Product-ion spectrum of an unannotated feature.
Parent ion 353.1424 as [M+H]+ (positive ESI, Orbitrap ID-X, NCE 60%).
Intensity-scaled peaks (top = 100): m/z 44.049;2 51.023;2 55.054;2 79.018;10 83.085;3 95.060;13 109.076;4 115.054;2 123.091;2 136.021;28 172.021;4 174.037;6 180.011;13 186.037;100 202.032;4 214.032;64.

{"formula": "C19H20N4OS", "smiles": "C(CCNCc1ccc(-c2nc3ccccc3s2)o1)c1cn[nH]c1C"}
